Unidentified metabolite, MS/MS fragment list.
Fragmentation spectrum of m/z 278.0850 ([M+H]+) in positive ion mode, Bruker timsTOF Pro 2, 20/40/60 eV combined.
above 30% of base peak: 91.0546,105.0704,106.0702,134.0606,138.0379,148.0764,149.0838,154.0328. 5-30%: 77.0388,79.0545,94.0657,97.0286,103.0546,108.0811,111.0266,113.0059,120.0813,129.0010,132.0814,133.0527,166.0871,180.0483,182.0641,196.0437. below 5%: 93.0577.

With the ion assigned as [M+H]+, the free molecule has mass 278.0850 - 1.0073 = 277.0777.
10 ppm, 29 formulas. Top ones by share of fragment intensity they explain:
C14H15NO3S +1.7 ppm, 85%
C11H16FNO4S -2.5 ppm, 85%
C9H16ClN5OS +4.7 ppm, 84%
C8H16N5O2PS +5.4 ppm, 85%
C7H12FN7O2S +7.2 ppm, 85%
Tie-break: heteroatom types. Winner C14H15NO3S (+1.7 ppm, RDBE 8); runner-up C11H16FNO4S needs more element kinds.
Top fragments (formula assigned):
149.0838 C9H11NO+, loss of C5H5O2S
148.0764 C9H10NO+, loss of C5H6O2S
138.0379 C7H8NS+, loss of C7H8O3
134.0606 C8H8NO+, loss of C6H8O2S
91.0546 C7H7+, loss of C7H9NO3S
Give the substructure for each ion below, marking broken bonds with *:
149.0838 *CC(=O)Nc1ccc(C)cc1
148.0764 *CC(=O)Nc1ccc(C)cc1
134.0606 *C(=O)Nc1ccc(C)cc1
91.0546 *c1ccc(C)cc1
These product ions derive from c1(C)occc1S(=O)CC(=O)Nc1ccc(C)cc1, molecular formula C14H15NO3S.
